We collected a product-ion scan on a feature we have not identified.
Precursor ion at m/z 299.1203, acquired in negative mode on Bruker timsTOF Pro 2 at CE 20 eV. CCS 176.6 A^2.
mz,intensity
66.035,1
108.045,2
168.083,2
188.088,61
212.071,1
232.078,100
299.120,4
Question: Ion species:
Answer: [M-H]-
Question: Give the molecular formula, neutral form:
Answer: C17H17FN2O2
Question: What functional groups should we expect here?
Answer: amide; benzene ring; aryl fluoride
Question: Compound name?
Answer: 3-cyclopropyl-N-[(1r,3r)-3-(2-fluorophenyl)cyclobutyl]-1,2-oxazole-4-carboxamide
Question: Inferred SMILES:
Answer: O=C(NC1CC(c2ccccc2F)C1)c1conc1C1CC1
